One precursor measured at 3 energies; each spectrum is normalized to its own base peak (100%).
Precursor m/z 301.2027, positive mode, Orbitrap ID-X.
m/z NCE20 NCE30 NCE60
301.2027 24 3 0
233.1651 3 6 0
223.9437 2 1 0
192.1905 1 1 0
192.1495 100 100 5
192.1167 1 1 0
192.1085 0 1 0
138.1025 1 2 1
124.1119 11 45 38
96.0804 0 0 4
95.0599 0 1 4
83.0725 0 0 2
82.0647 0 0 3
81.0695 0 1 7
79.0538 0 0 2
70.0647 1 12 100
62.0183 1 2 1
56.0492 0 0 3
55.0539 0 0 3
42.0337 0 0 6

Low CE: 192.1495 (C11H18N3+) most intense. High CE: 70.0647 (C4H8N+) most intense.
adduct: [M+H]+
formula: C17H24N4O
smiles: Cc1cccc(OCC2CCCN(CCn3cccn3)C2)n1
name: 2-methyl-6-({1-[2-(1H-pyrazol-1-yl)ethyl]piperidin-3-yl}methoxy)pyridine
